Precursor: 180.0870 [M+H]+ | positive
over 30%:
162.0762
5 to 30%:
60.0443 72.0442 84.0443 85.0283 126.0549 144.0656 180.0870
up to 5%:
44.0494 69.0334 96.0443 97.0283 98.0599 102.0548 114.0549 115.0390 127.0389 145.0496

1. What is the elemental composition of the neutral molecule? C6H13NO5
2. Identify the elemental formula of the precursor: C6H14NO5+
3. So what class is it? Carbohydrates and carbohydrate conjugates
4. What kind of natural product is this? Carbohydrates; Aminosugars and aminoglycosides
5. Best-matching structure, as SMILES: NC(C=O)C(O)C(O)C(O)CO
6. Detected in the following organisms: Escherichia coli
7. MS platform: Orbitrap ID-X
8. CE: NCE 15
